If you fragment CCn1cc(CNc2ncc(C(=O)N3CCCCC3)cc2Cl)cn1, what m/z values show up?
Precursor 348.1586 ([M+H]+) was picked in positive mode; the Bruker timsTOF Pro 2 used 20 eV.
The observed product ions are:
<pre>
{252.091, 100}
{97.077, 65}
{348.159, 65}
{109.077, 34}
{263.070, 34}
{81.045, 2}
{69.045, 2}
</pre>
Ion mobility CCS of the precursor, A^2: 193.7
